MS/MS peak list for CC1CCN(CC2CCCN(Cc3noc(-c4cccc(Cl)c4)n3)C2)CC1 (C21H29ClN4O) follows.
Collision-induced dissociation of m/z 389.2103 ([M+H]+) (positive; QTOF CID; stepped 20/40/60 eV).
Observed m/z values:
112.113 999
389.211 935
138.995 229
290.106 212
236.059 191
110.097 76
70.065 65
111.000 29
CCS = 194.4
